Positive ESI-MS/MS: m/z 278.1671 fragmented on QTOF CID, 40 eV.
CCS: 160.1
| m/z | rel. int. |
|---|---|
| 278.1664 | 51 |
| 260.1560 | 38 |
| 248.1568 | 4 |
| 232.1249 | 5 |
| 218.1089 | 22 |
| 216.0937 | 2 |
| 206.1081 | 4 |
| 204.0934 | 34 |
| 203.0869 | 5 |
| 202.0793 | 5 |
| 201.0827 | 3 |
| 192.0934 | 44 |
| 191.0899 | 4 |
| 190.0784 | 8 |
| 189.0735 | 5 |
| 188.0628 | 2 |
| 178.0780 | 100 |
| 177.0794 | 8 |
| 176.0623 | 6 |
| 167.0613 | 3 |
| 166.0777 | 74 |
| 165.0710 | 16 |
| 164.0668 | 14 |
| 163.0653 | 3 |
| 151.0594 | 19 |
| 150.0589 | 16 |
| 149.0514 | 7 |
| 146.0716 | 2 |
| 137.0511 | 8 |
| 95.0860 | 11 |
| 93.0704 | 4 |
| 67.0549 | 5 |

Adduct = [M+H]+
Neutral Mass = 277.1590
Precursor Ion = C15H21FN3O+
Formula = C15H20FN3O
Groups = alcohol; aniline nitrogen; benzene ring; imidazole; aryl fluoride
Smiles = C1CCCN(c2nc3c(F)cccc3n2C)CC1CO
